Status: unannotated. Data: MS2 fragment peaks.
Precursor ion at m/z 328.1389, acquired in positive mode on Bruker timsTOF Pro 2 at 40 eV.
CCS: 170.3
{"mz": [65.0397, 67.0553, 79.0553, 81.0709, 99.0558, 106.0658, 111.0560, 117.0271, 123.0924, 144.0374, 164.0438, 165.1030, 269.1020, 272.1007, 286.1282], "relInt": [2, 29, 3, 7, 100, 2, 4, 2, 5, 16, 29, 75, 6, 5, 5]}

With [M+H]+ as the ion type, we get M = 328.1389 - 1.0073 = 327.1316.
Of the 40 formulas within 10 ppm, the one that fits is C14H16F3N5O (+2.8 ppm, RDBE 8).
Reading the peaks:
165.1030 C9H13N2O+, loss of C5H4F3N3
164.0438 C5H5F3N3+, loss of C9H12N2O
99.0558 C4H7N2O+, loss of C10H10F3N3
81.0709 C6H9+, loss of C8H8F3N5O
67.0553 C5H7+, loss of C9H10F3N5O
Annotated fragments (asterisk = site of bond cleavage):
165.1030 *C1CCC(Cc2nnc(C)o2)C1
164.0438 *Nc1nccc(C(F)(F)F)n1
99.0558 *Cc1nnc(C)o1
81.0709 *CC1CCC(*)C1
Identification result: N-[(1S,3R)-3-[(5-methyl-1,3,4-oxadiazol-2-yl)methyl]cyclopentyl]-4-(trifluoromethyl)pyrimidin-2-amine (C14H16F3N5O) with SMILES Cc1nnc(CC2CCC(Nc3nccc(C(F)(F)F)n3)C2)o1.
